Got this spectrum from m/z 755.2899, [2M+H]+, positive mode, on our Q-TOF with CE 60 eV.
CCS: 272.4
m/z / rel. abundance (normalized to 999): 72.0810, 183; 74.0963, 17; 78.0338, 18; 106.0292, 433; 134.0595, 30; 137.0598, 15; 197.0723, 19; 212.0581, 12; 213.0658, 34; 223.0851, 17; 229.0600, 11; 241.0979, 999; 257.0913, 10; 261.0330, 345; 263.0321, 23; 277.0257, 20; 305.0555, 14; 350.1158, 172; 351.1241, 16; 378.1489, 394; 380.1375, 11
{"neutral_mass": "377.1409", "formula": "C18H23N3O4S", "fragments": "261.0330 C12H9N2O3S+, 241.0979 C14H13N2O2+, 213.0658 C12H9N2O2+, 106.0292 C6H4NO+, 72.0810 C4H10N+", "smiles": "C(C)Oc1ccc(NC(=O)c2cccnc2)cc1S(=O)(=O)N(CC)CC"}
